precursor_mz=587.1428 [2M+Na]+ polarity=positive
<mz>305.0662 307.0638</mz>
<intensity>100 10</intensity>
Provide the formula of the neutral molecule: C13H15ClN2O3. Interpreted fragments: 305.0662 C13H15ClN2NaO3+. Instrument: Bruker timsTOF Pro 2. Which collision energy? 20 eV. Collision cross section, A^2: 235.0.
